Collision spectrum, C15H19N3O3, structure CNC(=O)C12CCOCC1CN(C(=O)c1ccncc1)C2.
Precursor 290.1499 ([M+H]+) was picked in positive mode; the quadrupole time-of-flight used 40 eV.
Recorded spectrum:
Tall (> 30 %): 79.042 / 80.049 / 106.029 / 290.150 | Medium (5–30 %): 107.037 / 108.044 / 108.081 / 121.076 / 124.020 / 126.091 / 135.055 / 141.047 / 201.103 / 213.102 / 231.113 / 232.121
